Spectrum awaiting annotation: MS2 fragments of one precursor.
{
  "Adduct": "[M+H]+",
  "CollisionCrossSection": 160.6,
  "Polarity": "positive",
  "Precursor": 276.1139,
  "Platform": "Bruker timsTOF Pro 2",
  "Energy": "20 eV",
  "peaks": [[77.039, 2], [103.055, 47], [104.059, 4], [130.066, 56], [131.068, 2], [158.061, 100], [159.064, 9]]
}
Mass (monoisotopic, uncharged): 275.1059. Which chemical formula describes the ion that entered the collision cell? C17H14N3O+. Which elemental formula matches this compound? C17H13N3O. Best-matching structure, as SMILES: N#Cc1ccccc1NCc1coc(-c2ccccc2)n1.
